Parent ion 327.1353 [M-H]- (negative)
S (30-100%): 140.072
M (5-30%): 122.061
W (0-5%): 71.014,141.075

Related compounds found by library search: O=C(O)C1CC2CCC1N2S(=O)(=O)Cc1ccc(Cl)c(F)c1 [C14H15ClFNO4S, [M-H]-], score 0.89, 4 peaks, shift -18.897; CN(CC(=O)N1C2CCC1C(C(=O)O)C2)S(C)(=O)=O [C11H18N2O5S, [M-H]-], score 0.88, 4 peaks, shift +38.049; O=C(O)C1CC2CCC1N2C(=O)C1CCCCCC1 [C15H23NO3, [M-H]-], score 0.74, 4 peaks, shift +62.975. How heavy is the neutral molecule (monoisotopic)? 328.1423. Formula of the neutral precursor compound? C18H20N2O4. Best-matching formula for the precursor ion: C18H19N2O4-. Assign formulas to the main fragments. 140.072 C7H10NO2-, 122.061 C7H8NO-. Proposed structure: O=C(O)C1CC2CCC1N2C(=O)CN1C(=O)CCc2ccccc21. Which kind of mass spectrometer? Bruker timsTOF Pro 2. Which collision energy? 60 eV. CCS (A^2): 189.5.
